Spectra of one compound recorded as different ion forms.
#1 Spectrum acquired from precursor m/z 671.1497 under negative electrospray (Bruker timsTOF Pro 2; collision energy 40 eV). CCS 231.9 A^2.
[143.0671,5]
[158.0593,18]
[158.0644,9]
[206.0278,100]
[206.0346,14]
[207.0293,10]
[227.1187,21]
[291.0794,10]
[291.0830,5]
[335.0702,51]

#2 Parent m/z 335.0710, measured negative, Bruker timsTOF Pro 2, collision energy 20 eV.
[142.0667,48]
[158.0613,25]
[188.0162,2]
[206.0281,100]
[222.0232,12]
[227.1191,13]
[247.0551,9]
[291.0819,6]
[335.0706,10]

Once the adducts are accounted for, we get 336.0785 from 671.1497 as [2M-H]-, 336.0783 from 335.0710 as [M-H]-.
Elemental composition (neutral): C15H16N2O5S. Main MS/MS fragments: from the [M-H]- precursor, 291.0819 C14H15N2O3S-, 247.0551 C12H11N2O2S-, 206.0281 C10H8NO2S-, 142.0667 C10H8N-. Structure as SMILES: C1COCC(C(=O)O)N1S(=O)(=O)c1c(C)ccc2ncccc12.
